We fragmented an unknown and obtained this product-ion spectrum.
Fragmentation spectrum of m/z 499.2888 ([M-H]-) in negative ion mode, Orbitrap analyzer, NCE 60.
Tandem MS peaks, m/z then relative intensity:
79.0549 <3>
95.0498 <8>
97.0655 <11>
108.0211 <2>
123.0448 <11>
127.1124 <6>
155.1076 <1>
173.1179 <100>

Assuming [M-H]-, subtracting the adduct gives 499.2888 + 1.0073 = 500.2961 Da for the neutral.
Candidates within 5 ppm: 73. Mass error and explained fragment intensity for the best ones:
C30H44O4S +0.1 ppm, 100%
C22H40N6O7 +0.5 ppm, 100%
C26H44O9 -4.9 ppm, 100%
Result: C26H44O9 (-4.9 ppm, RDBE 5). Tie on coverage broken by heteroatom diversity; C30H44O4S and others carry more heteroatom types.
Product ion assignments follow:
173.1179 C9H17O3-, loss of C17H26O6
127.1124 C8H15O-, loss of C18H28O8
123.0448 C7H7O2-, loss of C19H36O7
97.0655 C6H9O-, loss of C20H34O8
95.0498 C6H7O-, loss of C20H36O8
What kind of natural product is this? Polyketides / Linear polyketides / Open-chain polyketides
Answer: Mupirocin; C26H44O9; CC(=CC(=O)OCCCCCCCCC(=O)O)CC1OCC(CC2OC2C(C)C(C)O)C(O)C1O
